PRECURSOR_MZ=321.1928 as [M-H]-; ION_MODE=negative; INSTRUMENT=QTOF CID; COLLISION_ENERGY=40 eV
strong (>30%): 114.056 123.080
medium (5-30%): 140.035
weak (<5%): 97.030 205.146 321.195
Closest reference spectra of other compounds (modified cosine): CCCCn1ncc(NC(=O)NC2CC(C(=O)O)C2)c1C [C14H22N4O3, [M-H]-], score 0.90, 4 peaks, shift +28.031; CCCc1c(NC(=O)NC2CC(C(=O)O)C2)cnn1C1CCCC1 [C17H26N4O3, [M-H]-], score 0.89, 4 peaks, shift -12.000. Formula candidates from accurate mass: C16H26N4O3 (-1.3 ppm), C11H27ClN8O (+1.4 ppm), C16H29ClF2N2 (+4.2 ppm); 19 CHNOPSFCl formulas within 10 ppm. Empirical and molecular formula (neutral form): C16H26N4O3. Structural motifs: carboxylic acid; urea; pyrazole. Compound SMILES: CC(C)Cn1ncc(NC(=O)NC2CC(C(=O)O)C2)c1C(C)C.
